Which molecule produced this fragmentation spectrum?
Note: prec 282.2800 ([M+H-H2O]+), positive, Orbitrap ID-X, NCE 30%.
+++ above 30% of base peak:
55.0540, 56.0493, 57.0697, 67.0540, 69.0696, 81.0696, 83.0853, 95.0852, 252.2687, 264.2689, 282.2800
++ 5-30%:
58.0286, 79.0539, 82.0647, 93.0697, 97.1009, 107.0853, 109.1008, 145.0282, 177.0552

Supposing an [M+H-H2O]+ ion, M works out to 282.2800 + 17.0033 = 299.2833 Da.
No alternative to C18H37NO2 lies within 5 ppm; its error is +2.9 ppm and RDBE is 1.
Candidate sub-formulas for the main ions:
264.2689 C18H34N+, loss of water (H2O); d18:1 sphingoid base
252.2687 C17H34N+, loss of formaldehyde (CH2O)
95.0852 C7H11+, loss of C11H25NO
83.0853 C6H11+, loss of C12H25NO
81.0696 C6H9+, loss of C12H27NO
69.0696 C5H9+, loss of C13H27NO
67.0540 C5H7+, loss of C13H29NO
56.0493 C3H6N+, loss of C15H30O
55.0540 C4H7+, loss of C14H29NO
Substructure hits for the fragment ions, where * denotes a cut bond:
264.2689 *CC(N)C(*)C=CCCCCCCCCCCCCC
252.2687 *C(N)C(*)C=CCCCCCCCCCCCCC
95.0852 *C=CCCCCC*
83.0853 *CCCCCC
Hit: sphingosine, C18H37NO2, CCCCCCCCCCCCCC=CC(O)C(N)CO
Can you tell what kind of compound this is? Amines
